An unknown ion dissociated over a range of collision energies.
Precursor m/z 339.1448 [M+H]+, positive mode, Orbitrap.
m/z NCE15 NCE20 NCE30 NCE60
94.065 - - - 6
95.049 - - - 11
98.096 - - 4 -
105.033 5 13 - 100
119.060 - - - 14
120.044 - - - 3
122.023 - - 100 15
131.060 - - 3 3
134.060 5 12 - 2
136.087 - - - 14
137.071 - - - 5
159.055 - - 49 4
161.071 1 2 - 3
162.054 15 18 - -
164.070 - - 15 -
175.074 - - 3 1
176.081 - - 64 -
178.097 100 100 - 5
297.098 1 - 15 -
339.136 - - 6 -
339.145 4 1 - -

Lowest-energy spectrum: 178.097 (C9H12N3O+) on top. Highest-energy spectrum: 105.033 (C7H5O+) on top.
{"fragments": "178.097 C9H12N3O+, 176.081 C9H10N3O+, 164.070 C9H10NO2+, 162.054 C9H8NO2+, 159.055 C9H7N2O+, 136.087 C7H10N3+, 134.060 C8H8NO+, 119.060 C7H7N2+", "formula": "C18H18N4O3", "smiles": "CC(=O)Nc1ccc(C=NNC(=O)CNC(=O)c2ccccc2)cc1"}
